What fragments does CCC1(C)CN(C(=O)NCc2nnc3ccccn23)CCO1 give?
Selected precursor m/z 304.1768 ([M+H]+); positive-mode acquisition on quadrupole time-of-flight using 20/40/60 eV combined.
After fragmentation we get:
# s (above 30% of base peak)
175.063 [C8H7N4O+] 132.056 [C7H6N3+]
# m (5-30%)
304.177 [C15H22N5O2+] 130.123 [C7H16NO+] 120.056 [C6H6N3+]
# w (below 5%)
93.045 [C5H5N2+] 78.034 [C5H4N+]
